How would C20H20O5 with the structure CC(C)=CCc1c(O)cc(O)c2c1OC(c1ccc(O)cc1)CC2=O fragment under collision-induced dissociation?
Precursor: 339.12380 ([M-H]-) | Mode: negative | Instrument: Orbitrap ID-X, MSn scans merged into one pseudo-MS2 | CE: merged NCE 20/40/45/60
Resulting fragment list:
peak 41.00312 / 8 (C2HO-)
peak 65.00319 / 25
peak 92.02677 / 9 (C6H4O-)
peak 93.03448 / 12 (C6H5O-)
peak 105.07108 / 4 (C8H9-)
peak 109.06592 / 19 (C7H9O-)
peak 117.03464 / 4 (C8H5O-)
peak 118.04258 / 4 (C8H6O-)
peak 119.05000 / 100 (C8H7O-)
peak 133.06577 / 20 (C9H9O-)
peak 148.01657 / 4 (C8H4O3-)
peak 151.07624 / 12 (C9H11O2-)
peak 175.07616 / 10 (C11H11O2-)
peak 176.01126 / 14 (C9H4O4-)
peak 219.06579 / 54 (C12H11O4-)
peak 339.12311 / 73 (C20H19O5-)
